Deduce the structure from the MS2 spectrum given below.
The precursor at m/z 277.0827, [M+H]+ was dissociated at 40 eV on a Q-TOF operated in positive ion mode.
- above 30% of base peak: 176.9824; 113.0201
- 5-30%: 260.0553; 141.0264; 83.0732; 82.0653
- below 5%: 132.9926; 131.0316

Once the [M+H]+ adduct is accounted for, M = 277.0827 - 1.0073 = 276.0754 Da.
Got 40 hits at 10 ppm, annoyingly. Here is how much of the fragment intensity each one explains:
C14H16N2S2 -0.2 ppm, 89%
C13H12N2O5 +2.9 ppm, 91%
C11H14F2N2O2S +3.7 ppm, 100%
C8H13ClN6O3 +6.0 ppm, 98%
Fragments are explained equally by C11H14F2N2O2S and C8H13ClN6O3; identified formula C11H14F2N2O2S (+3.7 ppm, RDBE 5).
Assign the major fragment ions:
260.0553 C11H12F2NO2S+, loss of ammonia (H3N)
176.9824 C6H3F2O2S+, loss of C5H12N2
132.9926 C5H3F2S+, loss of C6H12N2O2
113.0201 C6H3F2+, loss of C5H12N2O2S
83.0732 C5H9N+, loss of C6H6F2NO2S
82.0653 C5H8N+, loss of C6H7F2NO2S
Substructure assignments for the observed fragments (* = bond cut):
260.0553 *CC1CCN(S(=O)(=O)c2cc(F)cc(F)c2)C1
176.9824 *S(=O)(=O)c1cc(F)cc(F)c1
113.0201 *c1cc(F)cc(F)c1
83.0732 *CC1CCN(*)C1
Correct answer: C1CC(CN)CN1S(=O)(=O)c1cc(F)cc(F)c1 with formula C11H14F2N2O2S
